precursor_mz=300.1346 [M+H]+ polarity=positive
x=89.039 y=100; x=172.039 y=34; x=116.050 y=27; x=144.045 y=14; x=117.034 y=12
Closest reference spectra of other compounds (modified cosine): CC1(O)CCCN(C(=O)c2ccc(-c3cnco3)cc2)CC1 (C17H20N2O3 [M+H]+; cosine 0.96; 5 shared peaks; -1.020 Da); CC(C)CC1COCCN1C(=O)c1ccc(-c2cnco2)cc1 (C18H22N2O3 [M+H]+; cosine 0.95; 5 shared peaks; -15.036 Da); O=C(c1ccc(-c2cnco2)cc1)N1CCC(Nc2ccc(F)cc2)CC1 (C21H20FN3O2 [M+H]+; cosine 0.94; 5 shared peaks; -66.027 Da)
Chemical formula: C16H17N3O3
Assigned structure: O=C(c1ccc(-c2cnco2)cc1)N1CCCNC(=O)C1C
MS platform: Bruker timsTOF Pro 2
CE: 60 eV
Collision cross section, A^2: 170.8
